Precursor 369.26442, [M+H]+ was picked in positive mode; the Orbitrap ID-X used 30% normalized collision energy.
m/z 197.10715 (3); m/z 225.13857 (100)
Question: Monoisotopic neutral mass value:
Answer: 368.2576
Question: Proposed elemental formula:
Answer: C22H32N4O
Question: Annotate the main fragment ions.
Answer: 225.13857 C15H17N2+, 197.10715 C13H13N2+
Question: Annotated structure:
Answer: C1CCN(CC(O)CNCc2cc3ccccc3nc2N2CCCCC2)C1
